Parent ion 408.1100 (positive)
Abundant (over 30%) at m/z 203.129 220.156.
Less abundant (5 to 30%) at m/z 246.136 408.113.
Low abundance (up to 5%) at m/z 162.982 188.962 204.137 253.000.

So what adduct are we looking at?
[M+H]+
Formula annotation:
C17H19Cl2N7O
Give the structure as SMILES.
Cc1nn(C)c2nc(NNC(=O)Nc3cc(Cl)nc(Cl)c3)cc(C(C)C)c12
Instrument:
Orbitrap ID-X
Which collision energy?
20% (normalized)
